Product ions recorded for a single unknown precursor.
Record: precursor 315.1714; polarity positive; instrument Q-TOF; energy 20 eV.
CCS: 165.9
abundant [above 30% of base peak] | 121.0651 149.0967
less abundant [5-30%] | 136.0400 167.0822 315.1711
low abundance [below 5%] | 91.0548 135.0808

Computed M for [M+H]+: 315.1714 - 1.0073 = 314.1641
Within 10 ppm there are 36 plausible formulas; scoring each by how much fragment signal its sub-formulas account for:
C15H23FN2O4 -0.2 ppm, 100%
C18H22N2O3 +3.4 ppm, 100%
C13H23ClN6O +6.2 ppm, 100%
C12H23N6O2P +6.7 ppm, 100%
C15H26N2O3S -7.3 ppm, 100%
Rather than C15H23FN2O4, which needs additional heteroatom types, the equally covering C18H22N2O3 is selected (+3.4 ppm, RDBE 9).
Major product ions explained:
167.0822 C8H11N2O2+, loss of C10H12O
149.0967 C10H13O+, loss of C8H10N2O2
136.0400 C7H6NO2+, loss of C11H17NO
121.0651 C8H9O+, loss of C10H14N2O2
Substructure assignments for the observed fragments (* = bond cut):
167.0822 *N(C)C(=O)c1cccnc1OC
149.0967 *C(C)Cc1ccccc1OC
136.0400 *C(=O)c1cccnc1OC
121.0651 *Cc1ccccc1OC
Everything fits COc1ccccc1CC(C)N(C)C(=O)c1cccnc1OC, a C18H22N2O3 molecule.
